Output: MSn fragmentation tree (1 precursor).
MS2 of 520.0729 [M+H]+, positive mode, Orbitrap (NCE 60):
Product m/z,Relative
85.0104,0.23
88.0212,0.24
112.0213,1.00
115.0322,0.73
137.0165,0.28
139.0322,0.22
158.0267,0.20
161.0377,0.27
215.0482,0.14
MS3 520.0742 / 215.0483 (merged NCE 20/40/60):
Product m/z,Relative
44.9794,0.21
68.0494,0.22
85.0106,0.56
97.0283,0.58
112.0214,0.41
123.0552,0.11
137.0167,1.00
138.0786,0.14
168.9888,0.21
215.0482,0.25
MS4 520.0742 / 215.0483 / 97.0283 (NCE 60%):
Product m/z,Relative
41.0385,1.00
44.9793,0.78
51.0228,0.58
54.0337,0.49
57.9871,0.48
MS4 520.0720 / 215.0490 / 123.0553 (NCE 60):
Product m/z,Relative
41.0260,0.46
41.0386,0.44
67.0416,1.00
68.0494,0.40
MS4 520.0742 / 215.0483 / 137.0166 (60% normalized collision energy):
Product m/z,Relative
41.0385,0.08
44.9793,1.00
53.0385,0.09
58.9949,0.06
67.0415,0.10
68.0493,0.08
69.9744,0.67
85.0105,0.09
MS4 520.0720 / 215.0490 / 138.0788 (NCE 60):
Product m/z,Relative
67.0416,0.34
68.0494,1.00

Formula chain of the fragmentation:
C16H22N7O7S3+, minus C8H11N5O4S2 gives C8H11N2O3S+, minus C3H6N2OS gives C5H5O2+
C16H22N7O7S3+, minus C8H11N5O4S2 gives C8H11N2O3S+, minus C2H6O3 gives C6H5N2S+
formula: C16H21N7O7S3
class: Lactams / Beta lactams
smiles: COC1(NC(=O)CSCC(N)C(=O)O)C(=O)N2C(C(=O)O)=C(CSc3nnnn3C)CSC21
name: Cefminox
